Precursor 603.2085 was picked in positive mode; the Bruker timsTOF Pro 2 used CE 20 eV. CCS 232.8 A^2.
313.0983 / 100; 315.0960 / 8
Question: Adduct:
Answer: [2M+Na]+
Question: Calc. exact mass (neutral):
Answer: 290.1089
Question: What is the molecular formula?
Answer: C15H18N2O2S
Question: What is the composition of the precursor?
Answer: C30H36N4NaO4S2+
